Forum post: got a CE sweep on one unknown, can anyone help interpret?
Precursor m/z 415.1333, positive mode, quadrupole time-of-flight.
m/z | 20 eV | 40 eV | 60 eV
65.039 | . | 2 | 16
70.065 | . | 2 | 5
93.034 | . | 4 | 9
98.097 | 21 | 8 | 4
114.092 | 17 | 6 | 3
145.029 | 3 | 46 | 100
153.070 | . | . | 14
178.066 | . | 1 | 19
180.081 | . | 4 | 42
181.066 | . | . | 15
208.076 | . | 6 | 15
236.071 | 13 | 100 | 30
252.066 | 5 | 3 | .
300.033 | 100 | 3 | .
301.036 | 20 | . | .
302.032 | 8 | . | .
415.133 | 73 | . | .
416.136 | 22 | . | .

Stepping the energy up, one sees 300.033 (C15H10NO4S+) lose its lead to 145.029 (C9H5O2+).
Q: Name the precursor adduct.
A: [M+H]+
Q: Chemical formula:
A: C21H22N2O5S
Q: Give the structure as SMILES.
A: CC1CN(S(=O)(=O)c2ccc(NC(=O)c3cc4ccccc4o3)cc2)CC(C)O1
Q: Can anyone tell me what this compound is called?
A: N-{4-[(2,6-dimethylmorpholin-4-yl)sulfonyl]phenyl}-1-benzofuran-2-carboxamide
